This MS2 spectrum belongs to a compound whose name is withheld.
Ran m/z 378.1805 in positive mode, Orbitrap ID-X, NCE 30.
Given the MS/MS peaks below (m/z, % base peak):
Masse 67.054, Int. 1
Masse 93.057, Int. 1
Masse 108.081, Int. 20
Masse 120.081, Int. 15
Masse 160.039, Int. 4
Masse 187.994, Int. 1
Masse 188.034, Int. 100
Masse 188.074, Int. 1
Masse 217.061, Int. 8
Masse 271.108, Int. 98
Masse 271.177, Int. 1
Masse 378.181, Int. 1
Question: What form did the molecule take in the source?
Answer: [M+H]+
Question: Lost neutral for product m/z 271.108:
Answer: C7H9N
Question: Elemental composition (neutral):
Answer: C22H23N3O3
Question: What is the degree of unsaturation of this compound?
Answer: 13
Question: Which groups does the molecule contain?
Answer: amide; imide; aniline nitrogen; benzene ring; piperidine
Question: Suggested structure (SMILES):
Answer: CN1C(=O)c2ccc(C(=O)N3CCC(N(C)c4ccccc4)CC3)cc2C1=O
